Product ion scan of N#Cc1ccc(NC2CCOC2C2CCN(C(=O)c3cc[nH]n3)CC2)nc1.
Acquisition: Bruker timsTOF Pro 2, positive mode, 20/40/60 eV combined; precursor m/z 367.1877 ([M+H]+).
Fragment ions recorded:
strong (>30%): 367.189 [C19H23N6O2+] 95.025 [C4H3N2O+]
medium (5-30%): 273.172 [C15H21N4O+] 158.072 [C9H8N3+] 154.123 [C9H16NO+] 146.072 [C8H8N3+]
weak (<5%): 192.114 [C10H14N3O+] 176.082 [C9H10N3O+] 137.097 [C9H13O+] 124.051 [C5H6N3O+] 119.086 [C9H11+] 110.097 [C7H12N+] 103.030 [C6H3N2+] 91.055 [C7H7+] 82.066 [C5H8N+]
Ion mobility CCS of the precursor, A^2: 184.4
